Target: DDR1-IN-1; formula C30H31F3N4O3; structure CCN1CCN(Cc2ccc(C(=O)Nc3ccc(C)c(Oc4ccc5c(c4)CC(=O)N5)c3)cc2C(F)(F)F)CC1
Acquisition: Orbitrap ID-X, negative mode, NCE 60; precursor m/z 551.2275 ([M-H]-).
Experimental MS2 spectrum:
**Big peaks, > 30 %** 147.032, 148.040, 271.142, 279.076
**Mid-size peaks, 5–30 %** 132.045, 146.024, 236.070, 251.082, 437.111, 438.119
**Small peaks, ≤ 5 %** 130.029, 252.089, 277.061, 278.068, 306.074
